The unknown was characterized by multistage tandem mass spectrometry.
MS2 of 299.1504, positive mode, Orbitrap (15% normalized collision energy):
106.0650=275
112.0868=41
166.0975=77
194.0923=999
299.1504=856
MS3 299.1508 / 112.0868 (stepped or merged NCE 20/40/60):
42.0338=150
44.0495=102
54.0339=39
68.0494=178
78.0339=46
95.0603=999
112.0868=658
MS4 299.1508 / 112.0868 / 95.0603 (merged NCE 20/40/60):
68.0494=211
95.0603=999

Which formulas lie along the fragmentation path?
C16H19N4O2+, minus C11H9NO2 gives C5H10N3+, minus H3N gives C5H7N2+
ADDUCT	[M+H]+
FORMULA	C16H18N4O2
SMILES	Cc1n[nH]c(C)c1NC(=O)C1CC(=O)N(c2ccccc2)C1
